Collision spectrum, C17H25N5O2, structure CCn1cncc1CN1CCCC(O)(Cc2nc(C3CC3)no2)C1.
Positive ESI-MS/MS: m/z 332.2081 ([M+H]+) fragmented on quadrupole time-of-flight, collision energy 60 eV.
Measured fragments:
81.0457 87
96.0813 9
97.0765 15
109.0768 100
110.0969 6
112.0762 37
CCS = 177.1
